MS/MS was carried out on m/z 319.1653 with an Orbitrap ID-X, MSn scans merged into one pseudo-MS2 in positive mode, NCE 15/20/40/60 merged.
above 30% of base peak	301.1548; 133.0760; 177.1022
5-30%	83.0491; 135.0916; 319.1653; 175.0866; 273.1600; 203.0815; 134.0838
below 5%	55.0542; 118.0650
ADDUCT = [M+H]+
FORMULA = C17H22N2O4
FRAGMENTS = 301.1548 C17H21N2O3+, 273.1600 C16H21N2O2+, 203.0815 C11H11N2O2+, 177.1022 C10H13N2O+, 175.0866 C10H11N2O+, 135.0916 C8H11N2+, 133.0760 C8H9N2+, 83.0491 C5H7O+
NEUTRAL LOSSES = H2O (water) to 301.1548; CH2O2 (formic acid (or H2O + CO)) to 273.1600
NAME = 5-[(1-acetyl-2,3-dihydro-1H-indol-5-yl)amino]-3,3-dimethyl-5-oxopentanoic acid
SMILES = CC(=O)N1CCc2cc(NC(=O)CC(C)(C)CC(=O)O)ccc21
